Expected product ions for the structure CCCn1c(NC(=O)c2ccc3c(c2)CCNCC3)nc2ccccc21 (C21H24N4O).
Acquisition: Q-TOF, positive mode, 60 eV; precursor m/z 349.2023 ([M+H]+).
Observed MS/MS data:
tall (> 30 %): 91.055; 115.055; 117.070; 129.070; 157.065 | medium (5–30 %): 103.055; 104.061; 105.069; 119.086; 127.055; 128.062; 130.066; 131.073; 145.067; 146.097; 174.092 | short (≤ 5 %): 77.039; 132.057; 144.081; 160.050
